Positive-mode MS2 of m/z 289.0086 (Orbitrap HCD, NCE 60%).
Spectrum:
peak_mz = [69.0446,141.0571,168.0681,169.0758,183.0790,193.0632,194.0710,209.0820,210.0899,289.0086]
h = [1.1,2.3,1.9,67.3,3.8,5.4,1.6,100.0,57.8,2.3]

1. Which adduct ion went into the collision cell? [M+H]+
2. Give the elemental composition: C12H9BrN4
3. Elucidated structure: Nc1nccc(-c2c[nH]c3ccc(Br)cc23)n1
4. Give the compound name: 4-(5-bromo-1H-indol-3-yl)pyrimidin-2-amine
